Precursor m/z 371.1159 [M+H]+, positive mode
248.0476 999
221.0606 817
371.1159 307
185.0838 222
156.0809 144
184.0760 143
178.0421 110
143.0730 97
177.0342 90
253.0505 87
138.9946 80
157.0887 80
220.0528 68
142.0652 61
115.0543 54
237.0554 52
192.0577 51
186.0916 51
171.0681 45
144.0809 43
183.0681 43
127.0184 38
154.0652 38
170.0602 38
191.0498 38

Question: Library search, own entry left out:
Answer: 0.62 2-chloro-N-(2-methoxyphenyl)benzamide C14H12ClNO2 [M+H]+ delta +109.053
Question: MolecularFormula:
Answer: C20H19ClN2O3
Question: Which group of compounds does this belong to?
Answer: Benzenoids > Benzene and substituted derivatives > Anilides
Question: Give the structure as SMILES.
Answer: COc1ccc(NC(=O)c2ccc(NC3=C(C)C(=O)CC3)c(Cl)c2)cc1
Question: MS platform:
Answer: Orbitrap ID-X, MSn scans merged into one pseudo-MS2
Question: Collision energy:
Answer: merged NCE 20/40/60
